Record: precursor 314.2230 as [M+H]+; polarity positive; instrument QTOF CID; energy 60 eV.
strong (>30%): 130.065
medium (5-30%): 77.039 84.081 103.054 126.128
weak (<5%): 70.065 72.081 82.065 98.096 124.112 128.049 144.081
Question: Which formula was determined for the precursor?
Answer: C19H28N3O+
Question: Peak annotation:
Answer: 130.065 C9H8N+; 126.128 C8H16N+; 84.081 C5H10N+
Question: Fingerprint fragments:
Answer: 130.065 = indolylmethyl (quinolinium); 84.081 = tetrahydropyridinium (piperidine type); 77.039 = phenyl
Question: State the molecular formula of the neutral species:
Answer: C19H27N3O
Question: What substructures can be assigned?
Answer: amide, tertiary amine, benzene ring, indole, piperidine
Question: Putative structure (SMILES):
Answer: CCCN1CCC(NC(=O)CCc2c[nH]c3ccccc23)CC1
Question: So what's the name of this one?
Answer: 3-(1H-indol-3-yl)-N-(1-propylpiperidin-4-yl)propanamide
